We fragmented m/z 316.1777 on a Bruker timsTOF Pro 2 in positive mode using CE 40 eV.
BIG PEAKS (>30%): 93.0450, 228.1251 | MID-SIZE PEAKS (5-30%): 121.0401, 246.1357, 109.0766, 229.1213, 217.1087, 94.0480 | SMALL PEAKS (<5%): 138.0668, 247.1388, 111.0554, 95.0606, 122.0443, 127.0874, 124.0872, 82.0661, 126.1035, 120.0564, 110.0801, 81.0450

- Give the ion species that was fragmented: [M+H]+
- Candidate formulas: C11H24F3N5S (-0.1 ppm), C16H21N5O2 (+2.9 ppm), C10H23F2N5O4 (-4.4 ppm), C11H27FN3O4P (-6.0 ppm), C10H26ClN5O4 (+9.8 ppm); 24 CHNOPSFCl formulas within 10 ppm
- What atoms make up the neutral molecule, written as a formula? C16H21N5O2
- Give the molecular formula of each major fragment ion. 246.1357 C12H16N5O+; 228.1251 C12H14N5+; 138.0668 C6H8N3O+; 121.0401 C6H5N2O+; 109.0766 C6H9N2+; 93.0450 C5H5N2+
- Ring/double-bond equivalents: 9
- Report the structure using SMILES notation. Cc1cnc(C(=O)N2CCCC(c3noc(C(C)C)n3)C2)cn1
